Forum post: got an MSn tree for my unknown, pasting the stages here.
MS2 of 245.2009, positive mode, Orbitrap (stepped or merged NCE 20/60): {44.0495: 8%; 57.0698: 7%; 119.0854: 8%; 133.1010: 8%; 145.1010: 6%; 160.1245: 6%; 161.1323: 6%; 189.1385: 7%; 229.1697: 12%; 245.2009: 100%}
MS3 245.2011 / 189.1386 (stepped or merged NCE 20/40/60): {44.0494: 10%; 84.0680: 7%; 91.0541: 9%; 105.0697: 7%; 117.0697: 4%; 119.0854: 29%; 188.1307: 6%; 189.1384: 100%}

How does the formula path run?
C16H25N2+, minus C4H8 gives C12H17N2+
{"adduct": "[M+H]+", "formula": "C16H24N2", "class": "Benzene and substituted derivatives / Phenylpropanes", "smiles": "Cc1cc(C(C)(C)C)cc(C)c1CC1=NCCN1", "name": "xylometazoline"}
